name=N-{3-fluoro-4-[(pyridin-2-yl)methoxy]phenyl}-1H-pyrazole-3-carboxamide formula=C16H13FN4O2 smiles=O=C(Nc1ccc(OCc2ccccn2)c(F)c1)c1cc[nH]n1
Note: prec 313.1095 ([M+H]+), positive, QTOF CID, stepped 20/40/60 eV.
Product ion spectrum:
m/z (Th)  intensity
313.1100  19
293.1039  28
225.0658  3
219.0935  13
199.0870  16
198.0791  3
183.0674  3
154.0655  3
95.0242  13
93.0575  100
92.0499  8
78.0341  4
Collision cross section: 176.9
